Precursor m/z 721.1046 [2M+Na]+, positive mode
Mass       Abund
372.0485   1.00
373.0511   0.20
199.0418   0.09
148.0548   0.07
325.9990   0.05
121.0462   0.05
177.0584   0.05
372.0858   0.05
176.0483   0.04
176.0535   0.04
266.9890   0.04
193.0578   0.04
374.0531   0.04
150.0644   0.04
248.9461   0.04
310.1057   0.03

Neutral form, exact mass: 349.0584
From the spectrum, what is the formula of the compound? C17H13F2NO3S
Contained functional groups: sulfone, benzene ring, aryl fluoride
Predicted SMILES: O=S(=O)(Cc1ccc(F)cc1)Cc1coc(-c2ccc(F)cc2)n1
What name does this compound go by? 2-(4-fluorophenyl)-4-{[(4-fluorophenyl)methanesulfonyl]methyl}-1,3-oxazole
MS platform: Bruker timsTOF Pro 2
Energy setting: 60 eV
CCS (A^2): 245.7
